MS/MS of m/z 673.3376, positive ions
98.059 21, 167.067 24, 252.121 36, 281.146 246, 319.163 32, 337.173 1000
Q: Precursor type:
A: [2M+H]+
Q: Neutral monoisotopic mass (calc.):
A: 336.1649
Q: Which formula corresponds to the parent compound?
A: C18H22F2N2O2
Q: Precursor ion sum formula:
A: C36H45F4N4O4+
Q: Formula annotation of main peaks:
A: 281.146 C15H19F2N2O+
Q: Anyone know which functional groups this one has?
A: amide; benzene ring; pyrrolidine; aryl fluoride
Q: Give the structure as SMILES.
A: CCC(=O)N1CCC(C(=O)N2CCCC2c2ccc(F)c(F)c2)C1
Q: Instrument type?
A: Bruker timsTOF Pro 2
Q: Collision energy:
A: 20/40/60 eV combined
Q: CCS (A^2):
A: 259.9
